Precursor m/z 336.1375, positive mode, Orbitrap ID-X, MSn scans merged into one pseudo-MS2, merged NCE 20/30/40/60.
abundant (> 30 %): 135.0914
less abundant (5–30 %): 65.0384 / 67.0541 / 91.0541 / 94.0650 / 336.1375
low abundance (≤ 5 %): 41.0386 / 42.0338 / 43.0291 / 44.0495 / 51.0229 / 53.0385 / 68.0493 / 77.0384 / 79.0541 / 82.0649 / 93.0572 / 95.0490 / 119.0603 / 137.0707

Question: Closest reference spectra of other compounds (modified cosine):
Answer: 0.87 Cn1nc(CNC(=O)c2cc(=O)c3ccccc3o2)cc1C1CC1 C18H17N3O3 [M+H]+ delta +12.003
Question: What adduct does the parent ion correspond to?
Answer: [M+H]+
Question: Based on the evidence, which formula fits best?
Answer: C16H21N3O3S
Question: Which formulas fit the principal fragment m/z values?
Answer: 135.0914 C8H11N2+, 91.0541 C7H7+, 77.0384 C6H5+, 67.0541 C5H7+, 65.0384 C5H5+
Question: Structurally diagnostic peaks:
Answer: 77.0384 = phenyl
Question: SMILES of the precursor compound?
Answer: c1cccc(OCC)c1S(=O)(=O)NCc1cc(C2CC2)n(C)n1
